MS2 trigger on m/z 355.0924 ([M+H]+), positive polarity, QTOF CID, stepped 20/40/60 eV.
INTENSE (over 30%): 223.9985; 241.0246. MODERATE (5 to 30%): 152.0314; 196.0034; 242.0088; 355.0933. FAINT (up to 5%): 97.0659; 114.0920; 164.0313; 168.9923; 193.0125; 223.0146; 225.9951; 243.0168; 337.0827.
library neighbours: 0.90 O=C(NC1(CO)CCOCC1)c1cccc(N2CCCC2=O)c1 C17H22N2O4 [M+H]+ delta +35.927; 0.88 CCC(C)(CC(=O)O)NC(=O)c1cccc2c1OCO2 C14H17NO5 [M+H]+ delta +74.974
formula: C16H16F2N2O3S
precursor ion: C16H17F2N2O3S+
smiles: c1ccc(F)c(-c2nc(C(=O)NC3(CO)CCOCC3)cs2)c1F
